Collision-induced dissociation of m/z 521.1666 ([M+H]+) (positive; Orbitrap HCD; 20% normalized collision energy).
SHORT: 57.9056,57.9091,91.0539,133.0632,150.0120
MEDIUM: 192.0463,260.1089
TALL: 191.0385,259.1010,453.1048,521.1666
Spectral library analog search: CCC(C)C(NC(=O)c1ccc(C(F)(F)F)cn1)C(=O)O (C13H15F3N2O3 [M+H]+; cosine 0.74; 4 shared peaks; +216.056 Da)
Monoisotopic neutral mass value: 520.1603
Formula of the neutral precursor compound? C27H28N4O3S2
Formula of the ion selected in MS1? C27H29N4O3S2+
Which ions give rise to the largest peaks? 453.1048 C22H21N4O3S2+, 259.1010 C13H15N4S+, 191.0385 C8H7N4S+
Putative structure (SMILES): Cc1cc(OCc2nnc(SC3CCCC3)n2-c2cccnc2)ccc1-c1ccc(S(C)(=O)=O)cc1
